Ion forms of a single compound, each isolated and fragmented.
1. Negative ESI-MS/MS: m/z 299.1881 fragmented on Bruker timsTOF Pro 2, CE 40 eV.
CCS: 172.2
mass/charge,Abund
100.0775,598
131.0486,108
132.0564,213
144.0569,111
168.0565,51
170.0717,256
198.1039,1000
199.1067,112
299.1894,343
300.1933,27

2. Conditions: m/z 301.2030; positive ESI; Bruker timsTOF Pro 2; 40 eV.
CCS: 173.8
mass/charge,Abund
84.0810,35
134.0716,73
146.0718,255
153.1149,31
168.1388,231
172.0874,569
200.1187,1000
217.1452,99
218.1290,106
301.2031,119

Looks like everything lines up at 300.1954 from 299.1881 as [M-H]-, 300.1957 from 301.2030 as [M+H]+ neutral.
Q: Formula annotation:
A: C17H24N4O
Q: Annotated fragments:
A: from the [M+H]+ precursor, 217.1452 C12H17N4+, 200.1187 C12H14N3+, 172.0874 C10H10N3+, 168.1388 C10H18NO+, 146.0718 C8H8N3+
Q: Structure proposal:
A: N(C(=O)C(C)(C)C)C1CCCN(c2nc3ccccc3[nH]2)C1
